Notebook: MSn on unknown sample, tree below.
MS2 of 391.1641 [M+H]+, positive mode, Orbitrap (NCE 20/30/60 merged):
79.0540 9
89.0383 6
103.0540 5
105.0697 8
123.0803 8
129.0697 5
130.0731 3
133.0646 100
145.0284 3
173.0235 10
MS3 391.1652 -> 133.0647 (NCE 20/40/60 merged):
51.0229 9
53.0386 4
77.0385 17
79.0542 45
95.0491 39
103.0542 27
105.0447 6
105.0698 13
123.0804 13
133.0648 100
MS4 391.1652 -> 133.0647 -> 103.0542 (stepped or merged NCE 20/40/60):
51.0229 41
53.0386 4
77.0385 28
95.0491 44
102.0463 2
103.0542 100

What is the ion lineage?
C23H23N2O4+ -(C14H14N2O3)-> C9H9O+ -(CH2O)-> C8H7+
1. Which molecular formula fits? C23H22N2O4
2. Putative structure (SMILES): C(=O)(c1coc(=O)c2ccccc12)N1CCN(C(=O)c2ccc(CC)cc2)CC1
